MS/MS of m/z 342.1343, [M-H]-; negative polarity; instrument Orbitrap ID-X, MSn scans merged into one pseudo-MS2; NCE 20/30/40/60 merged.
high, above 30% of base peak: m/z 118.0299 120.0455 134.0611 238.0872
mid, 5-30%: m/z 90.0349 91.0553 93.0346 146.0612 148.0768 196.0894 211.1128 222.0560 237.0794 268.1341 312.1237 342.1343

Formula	C19H21NO5
Fragments	268.1341 C17H18NO2-, 148.0768 C9H10NO-, 134.0611 C8H8NO-, 93.0346 C6H5O-, 91.0553 C7H7-
Smiles	COc1ccc(C(CO)N(C)C(=O)c2cc(C(=O)O)ccc2C)cc1
